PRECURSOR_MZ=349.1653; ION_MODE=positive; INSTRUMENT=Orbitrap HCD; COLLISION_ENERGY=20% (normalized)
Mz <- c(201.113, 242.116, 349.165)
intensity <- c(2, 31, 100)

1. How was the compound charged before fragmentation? [M+H]+
2. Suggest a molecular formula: C20H20N4O2
3. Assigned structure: c1cc(-c2noc(COc3cccc(C)c3)n2)cc2ncn(CCC)c12
4. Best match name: 5-{5-[(3-METHYLPHENOXY)METHYL]-1,2,4-OXADIAZOL-3-YL}-1-PROPYL-1H-1,3-BENZODIAZOLE
